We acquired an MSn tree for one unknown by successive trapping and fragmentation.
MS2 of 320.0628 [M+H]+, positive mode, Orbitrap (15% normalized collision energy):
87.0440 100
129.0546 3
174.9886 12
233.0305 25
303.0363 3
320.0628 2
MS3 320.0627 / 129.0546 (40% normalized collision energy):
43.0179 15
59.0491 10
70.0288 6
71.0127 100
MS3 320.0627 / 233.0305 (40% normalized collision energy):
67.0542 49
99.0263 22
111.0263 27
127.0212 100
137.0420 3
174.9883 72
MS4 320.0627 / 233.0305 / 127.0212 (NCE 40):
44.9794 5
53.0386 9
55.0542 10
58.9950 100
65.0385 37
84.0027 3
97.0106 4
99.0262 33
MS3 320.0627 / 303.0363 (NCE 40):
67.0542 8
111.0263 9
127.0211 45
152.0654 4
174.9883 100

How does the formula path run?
C12H18NO5S2+, minus C6H9NO2S2 gives C6H9O3+
C12H18NO5S2+, minus H3N gives C12H15O5S2+
- Anyone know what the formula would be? C12H17NO5S2
- Can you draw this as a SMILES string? Cc1cc(S(=O)(=O)NC(=O)CC2OCCCO2)sc1C
- What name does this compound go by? N-[(4,5-dimethylthiophen-2-yl)sulfonyl]-2-(1,3-dioxan-2-yl)acetamide
